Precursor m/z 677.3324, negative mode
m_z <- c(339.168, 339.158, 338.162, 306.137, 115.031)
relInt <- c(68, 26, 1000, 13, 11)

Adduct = [2M-H]-
Neutral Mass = 339.1695
Formula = C18H21N5O2
Fragments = 338.162 C18H20N5O2-
Smiles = COCC1CN(C(=O)c2ccc3[nH]cnc3c2)CC1c1cnn(C)c1
Instrument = Bruker timsTOF Pro 2
Collision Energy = 60 eV
Ccs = 251.8
